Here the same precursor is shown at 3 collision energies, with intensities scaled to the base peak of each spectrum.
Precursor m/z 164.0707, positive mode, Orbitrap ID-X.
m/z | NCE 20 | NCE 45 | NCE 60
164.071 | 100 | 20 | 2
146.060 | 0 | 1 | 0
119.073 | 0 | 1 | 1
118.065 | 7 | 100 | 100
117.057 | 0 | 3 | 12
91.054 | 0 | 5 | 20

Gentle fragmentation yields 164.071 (C9H10NO2+) as the main ion, while stronger fragmentation makes 118.065 (C8H8N+) the main ion.
ADDUCT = [M+H]+
FRAGMENTS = 118.065 C8H8N+, 117.057 C8H7N+, 91.054 C7H7+
FORMULA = C9H9NO2
SMILES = O=C(O)C1Cc2cccnc2C1
